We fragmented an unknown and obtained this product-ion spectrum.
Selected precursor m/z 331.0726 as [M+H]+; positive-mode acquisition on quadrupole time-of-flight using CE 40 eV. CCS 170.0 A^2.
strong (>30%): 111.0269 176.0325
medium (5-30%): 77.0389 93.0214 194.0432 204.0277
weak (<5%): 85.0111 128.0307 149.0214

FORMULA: C14H13F3N2O2S
GROUPS: amide, pyridine, thiophene, trifluoromethyl
SMILES: O=C(NCCc1cccs1)c1cccc(OCC(F)(F)F)n1
